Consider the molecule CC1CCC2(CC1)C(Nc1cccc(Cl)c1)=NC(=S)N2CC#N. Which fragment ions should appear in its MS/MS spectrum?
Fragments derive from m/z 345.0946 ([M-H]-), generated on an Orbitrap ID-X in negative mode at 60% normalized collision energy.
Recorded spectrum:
57.9751   100.0 CNS- | 126.0111   15.9 C6H5ClN- | 151.0062   7.5 C7H4ClN2- | 272.0955   5.0 C15H15ClN3- | 275.0282   3.4 C13H10ClN3S- | 318.0836   75.8 C16H17ClN3S-
